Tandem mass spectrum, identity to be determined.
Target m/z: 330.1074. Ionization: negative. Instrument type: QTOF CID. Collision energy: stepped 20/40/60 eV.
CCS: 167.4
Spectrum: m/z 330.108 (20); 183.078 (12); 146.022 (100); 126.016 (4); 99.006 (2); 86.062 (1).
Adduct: [M-H]-
Formula: C14H16F3N3O3
Smiles: CC(NC(=O)c1ccncc1C(F)(F)F)C(=O)N1CCOCC1
